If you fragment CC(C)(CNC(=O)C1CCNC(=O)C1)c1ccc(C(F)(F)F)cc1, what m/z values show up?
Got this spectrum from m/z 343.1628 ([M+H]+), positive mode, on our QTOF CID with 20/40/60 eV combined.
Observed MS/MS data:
[[70.0657,2] [98.0605,21] [109.0451,4] [126.0554,58] [131.0859,5] [155.0820,22] [159.0419,22] [186.0918,3] [283.1444,21] [303.1506,6] [323.1571,100] [343.1632,15]]
